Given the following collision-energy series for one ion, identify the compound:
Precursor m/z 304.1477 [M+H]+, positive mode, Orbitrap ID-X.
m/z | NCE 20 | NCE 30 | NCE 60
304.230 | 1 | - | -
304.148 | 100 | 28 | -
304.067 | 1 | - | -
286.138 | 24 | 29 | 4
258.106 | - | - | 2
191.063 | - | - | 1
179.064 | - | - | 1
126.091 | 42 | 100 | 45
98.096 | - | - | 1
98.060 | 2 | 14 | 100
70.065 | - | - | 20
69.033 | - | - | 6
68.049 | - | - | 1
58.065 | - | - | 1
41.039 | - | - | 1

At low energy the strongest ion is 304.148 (C16H22N3OS+), but at high energy 98.060 (C5H8NO+) outgrows it.
Question: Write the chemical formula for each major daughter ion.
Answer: 286.138 C16H20N3S+, 126.091 C7H12NO+, 98.060 C5H8NO+, 70.065 C4H8N+
Question: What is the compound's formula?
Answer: C16H21N3OS
Question: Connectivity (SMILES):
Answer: CCc1cccc2sc(NCCCN3CCCC3=O)nc12
